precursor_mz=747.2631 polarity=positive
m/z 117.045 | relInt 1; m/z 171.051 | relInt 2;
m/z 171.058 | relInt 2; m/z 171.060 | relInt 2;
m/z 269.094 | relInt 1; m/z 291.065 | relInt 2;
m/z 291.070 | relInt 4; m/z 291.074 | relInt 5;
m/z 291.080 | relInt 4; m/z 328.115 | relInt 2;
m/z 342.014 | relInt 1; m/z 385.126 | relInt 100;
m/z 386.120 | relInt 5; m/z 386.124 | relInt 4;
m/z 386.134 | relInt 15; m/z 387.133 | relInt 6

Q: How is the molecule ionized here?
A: [2M+Na]+
Q: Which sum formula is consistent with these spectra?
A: C20H18N4O3
Q: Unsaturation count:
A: 14
Q: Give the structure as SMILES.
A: O=C(CCNC(=O)c1ccc(Oc2cccnc2)cc1)Nc1ccccn1
Q: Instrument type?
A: Bruker timsTOF Pro 2
Q: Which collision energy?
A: 60 eV
Q: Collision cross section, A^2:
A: 254.8
